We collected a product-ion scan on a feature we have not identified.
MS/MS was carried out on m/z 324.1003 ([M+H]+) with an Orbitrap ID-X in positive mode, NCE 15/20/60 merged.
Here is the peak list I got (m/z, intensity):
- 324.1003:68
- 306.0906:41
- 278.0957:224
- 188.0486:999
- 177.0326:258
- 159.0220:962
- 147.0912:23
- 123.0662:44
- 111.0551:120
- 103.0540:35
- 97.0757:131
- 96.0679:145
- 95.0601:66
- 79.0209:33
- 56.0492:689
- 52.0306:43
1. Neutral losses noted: CH2O2 (formic acid (or H2O + CO)) to 278.0957
2. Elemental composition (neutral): C14H17N3O4S
3. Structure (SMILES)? Cc1c(S(=O)(=O)NCC(C(=O)O)c2ccccc2)cnn1C
